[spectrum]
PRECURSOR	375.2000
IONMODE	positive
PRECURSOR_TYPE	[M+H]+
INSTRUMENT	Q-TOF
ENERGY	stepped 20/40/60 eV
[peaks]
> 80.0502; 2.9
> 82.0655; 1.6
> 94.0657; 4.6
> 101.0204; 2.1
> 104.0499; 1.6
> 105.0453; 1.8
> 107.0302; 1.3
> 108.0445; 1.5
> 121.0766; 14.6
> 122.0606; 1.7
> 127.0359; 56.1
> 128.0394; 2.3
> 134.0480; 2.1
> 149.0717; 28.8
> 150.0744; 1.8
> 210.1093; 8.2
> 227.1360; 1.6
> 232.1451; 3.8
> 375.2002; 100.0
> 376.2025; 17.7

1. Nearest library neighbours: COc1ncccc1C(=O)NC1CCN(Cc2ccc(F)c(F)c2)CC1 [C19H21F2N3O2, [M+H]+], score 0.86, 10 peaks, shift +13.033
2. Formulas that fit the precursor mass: C13H31ClN4O6 (-1.3 ppm), C20H24F2N4O (+2.4 ppm), C10H25F3N10S (-2.5 ppm), C22H30O3S (+3.1 ppm), C19H32ClFN2S (-8.4 ppm); 65 CHNOPSFCl formulas within 10 ppm
3. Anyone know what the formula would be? C20H24F2N4O
4. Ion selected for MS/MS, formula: C20H25F2N4O+
5. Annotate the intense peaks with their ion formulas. 149.0717 C8H9N2O+; 127.0359 C7H5F2+; 121.0766 C7H9N2+
6. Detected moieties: amide, tertiary amine, benzene ring, piperidine, pyrazole, aryl fluoride
7. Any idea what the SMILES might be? Cn1cc(C2CC2C(=O)NC2CCN(Cc3ccc(F)c(F)c3)CC2)cn1
